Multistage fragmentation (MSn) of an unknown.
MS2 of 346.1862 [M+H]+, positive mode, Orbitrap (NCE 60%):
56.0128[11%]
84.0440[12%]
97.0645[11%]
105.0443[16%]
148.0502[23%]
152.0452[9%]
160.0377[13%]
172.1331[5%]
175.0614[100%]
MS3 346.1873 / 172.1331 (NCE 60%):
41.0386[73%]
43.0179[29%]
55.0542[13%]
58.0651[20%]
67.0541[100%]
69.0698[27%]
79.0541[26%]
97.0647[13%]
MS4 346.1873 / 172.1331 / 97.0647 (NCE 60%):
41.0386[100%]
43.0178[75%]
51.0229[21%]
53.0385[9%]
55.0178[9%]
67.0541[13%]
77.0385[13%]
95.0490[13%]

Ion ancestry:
C17H24N5O3+, minus C8H6N4O gives C9H18NO2+, minus C3H9NO gives C6H9O+
Q: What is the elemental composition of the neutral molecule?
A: C17H23N5O3
Q: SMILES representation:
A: Cc1cc2nccc(NC(=O)N3CC(C)OC4(CCOCC4)C3)n2n1
